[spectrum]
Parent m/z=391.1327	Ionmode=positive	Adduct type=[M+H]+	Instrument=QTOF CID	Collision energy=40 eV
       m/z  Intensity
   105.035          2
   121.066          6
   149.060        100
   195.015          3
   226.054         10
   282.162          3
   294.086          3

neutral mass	390.1249
formula	C19H22N2O5S
smiles	CNS(=O)(=O)c1cc(C(=O)NCc2ccc3c(c2)OCCO3)cc(C)c1C
